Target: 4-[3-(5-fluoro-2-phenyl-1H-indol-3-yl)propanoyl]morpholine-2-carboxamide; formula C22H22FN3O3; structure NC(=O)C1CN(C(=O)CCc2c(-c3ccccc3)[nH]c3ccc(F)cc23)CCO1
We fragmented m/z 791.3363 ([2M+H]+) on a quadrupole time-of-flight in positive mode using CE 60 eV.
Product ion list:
Intense (over 30%): 224.0870 [C15H11FN+]. Moderate (5 to 30%): 86.0601 [C4H8NO+] 131.0814 [C5H11N2O2+] 396.1719 [C22H23FN3O3+]. Faint (up to 5%): 224.1425.
